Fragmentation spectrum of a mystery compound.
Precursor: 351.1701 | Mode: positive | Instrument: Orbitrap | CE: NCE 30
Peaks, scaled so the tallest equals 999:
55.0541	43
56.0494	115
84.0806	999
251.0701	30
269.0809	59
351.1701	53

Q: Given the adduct [M+H]+, what is the neutral mass? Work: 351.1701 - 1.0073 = 350.1628 Da.
A 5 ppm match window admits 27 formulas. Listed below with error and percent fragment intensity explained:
C19H24F2N2S 0.0 ppm, 95%
C13H23F5N2O3 -0.2 ppm, 95%
C21H22N2O3 -0.6 ppm, 95%
Tie-break: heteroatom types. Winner C21H22N2O3 (-0.6 ppm, RDBE 12); runner-up C19H24F2N2S needs more element kinds.
Formulas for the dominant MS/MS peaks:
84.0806 C5H10N+, loss of C16H13NO3; tetrahydropyridinium (piperidine type)
56.0494 C3H6N+, loss of C18H17NO3
55.0541 C4H7+, loss of C17H16N2O3
Substructure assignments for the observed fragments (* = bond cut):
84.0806 *C1CCNCC1
Compound: COc1ccccc1-c1cccc2cc(C(=O)NC3CCNCC3)oc12; Formula: C21H22N2O3
